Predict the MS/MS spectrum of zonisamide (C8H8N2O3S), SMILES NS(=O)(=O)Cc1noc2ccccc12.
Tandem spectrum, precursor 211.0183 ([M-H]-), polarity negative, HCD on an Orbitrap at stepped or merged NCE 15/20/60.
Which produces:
| m/z | rel. int. | ion |
|---|---|---|
| 41.9981 | 23 |  |
| 63.9620 | 54 | O2S- |
| 65.0392 | 26 |  |
| 78.9729 | 112 | HNO2S- |
| 90.0345 | 57 | C6H4N- |
| 91.0548 | 23 |  |
| 93.0341 | 96 |  |
| 117.0342 | 79 | C8H5O- |
| 118.0295 | 332 | C7H4NO- |
| 119.0499 | 999 |  |
| 147.0560 | 674 |  |
| 211.0179 | 195 | C8H7N2O3S- |
